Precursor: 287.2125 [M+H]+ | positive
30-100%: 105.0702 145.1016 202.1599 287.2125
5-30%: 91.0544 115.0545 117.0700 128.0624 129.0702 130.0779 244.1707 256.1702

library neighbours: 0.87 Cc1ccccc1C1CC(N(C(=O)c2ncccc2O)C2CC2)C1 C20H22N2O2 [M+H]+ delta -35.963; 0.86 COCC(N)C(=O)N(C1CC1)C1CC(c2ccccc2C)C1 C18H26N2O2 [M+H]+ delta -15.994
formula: C18H26N2O
fragments: 244.1707 C16H22NO+; 202.1599 C14H20N+; 145.1016 C11H13+; 130.0779 C10H10+; 129.0702 C10H9+; 117.0700 C9H9+; 105.0702 C8H9+; 91.0544 C7H7+
smiles: CNCCC(=O)N(C1CC1)C1CC(c2ccccc2C)C1
instrument: Bruker timsTOF Pro 2
collision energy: stepped 20/40/60 eV
ccs: 179.6
